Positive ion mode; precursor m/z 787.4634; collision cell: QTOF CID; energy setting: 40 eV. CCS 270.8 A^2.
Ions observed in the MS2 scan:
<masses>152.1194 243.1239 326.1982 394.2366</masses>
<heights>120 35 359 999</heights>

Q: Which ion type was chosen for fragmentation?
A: [2M+H]+
Q: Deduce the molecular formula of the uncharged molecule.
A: C21H27N7O
Q: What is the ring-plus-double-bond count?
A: 12
Q: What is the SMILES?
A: CC(C)(C)c1cc(NC(=O)N2CCCC2Cn2ccnc2)n(-c2ccccn2)n1
